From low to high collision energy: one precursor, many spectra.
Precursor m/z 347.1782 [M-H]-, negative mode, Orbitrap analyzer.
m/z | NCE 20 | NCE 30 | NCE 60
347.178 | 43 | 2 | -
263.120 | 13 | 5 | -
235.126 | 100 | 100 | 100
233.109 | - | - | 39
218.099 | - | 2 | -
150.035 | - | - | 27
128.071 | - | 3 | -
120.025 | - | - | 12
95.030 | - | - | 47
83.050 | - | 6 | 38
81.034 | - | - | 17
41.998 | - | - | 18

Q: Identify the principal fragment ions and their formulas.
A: 263.120 C14H16FN2O2-, 235.126 C13H16FN2O-, 95.030 C6H4F-, 83.050 C5H7O-, 81.034 C5H5O-, 41.998 CNO-
Q: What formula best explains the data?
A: C19H25FN2O3
Q: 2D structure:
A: O=C(NCc1ccc(F)cc1)C1CCN(C(=O)C2(O)CCCC2)CC1
